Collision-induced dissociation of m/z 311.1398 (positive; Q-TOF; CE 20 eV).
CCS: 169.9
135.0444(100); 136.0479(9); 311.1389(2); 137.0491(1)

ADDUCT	[M+H]+
FORMULA	C18H18N2O3
PRECURSOR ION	C18H19N2O3+
FRAGMENTS	135.0444 C8H7O2+
SMILES	c12ccccc1NC(=O)C(C)CN2C(=O)c1ccccc1OC
